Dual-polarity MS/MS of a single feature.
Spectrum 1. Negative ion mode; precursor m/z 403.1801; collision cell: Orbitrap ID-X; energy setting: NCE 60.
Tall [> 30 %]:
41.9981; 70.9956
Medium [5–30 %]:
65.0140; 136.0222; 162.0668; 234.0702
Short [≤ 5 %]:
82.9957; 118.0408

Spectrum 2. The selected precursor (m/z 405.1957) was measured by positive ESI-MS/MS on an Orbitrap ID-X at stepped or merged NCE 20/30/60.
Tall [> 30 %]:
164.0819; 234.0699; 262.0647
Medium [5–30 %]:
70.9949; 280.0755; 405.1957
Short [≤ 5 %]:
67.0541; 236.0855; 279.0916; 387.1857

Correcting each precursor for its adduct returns 404.1874 from 403.1801 as [M-H]-; 404.1884 from 405.1957 as [M+H]+.
FORMULA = C20H28N4O3S
FRAGMENTS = from the [M+H]+ precursor, 262.0647 C12H12N3O2S+, 234.0699 C11H12N3OS+, 67.0541 C5H7+
SMILES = Cc1nc(-c2c(C)c(C)nn(C)c2=O)sc1C(=O)NCC(O)C1CCCCC1
